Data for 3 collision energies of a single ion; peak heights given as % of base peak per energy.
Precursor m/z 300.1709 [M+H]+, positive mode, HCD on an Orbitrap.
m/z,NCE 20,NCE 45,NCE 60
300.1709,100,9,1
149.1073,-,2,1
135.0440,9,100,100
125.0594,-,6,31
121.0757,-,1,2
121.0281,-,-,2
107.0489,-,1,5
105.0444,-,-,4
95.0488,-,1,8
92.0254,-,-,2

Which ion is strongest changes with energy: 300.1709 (C17H22N3O2+) at the low end, 135.0440 (C8H7O2+) at the high end.
formula: C17H21N3O2
smiles: COc1cccc(C(=O)N2CCCC(c3cncn3C)C2)c1
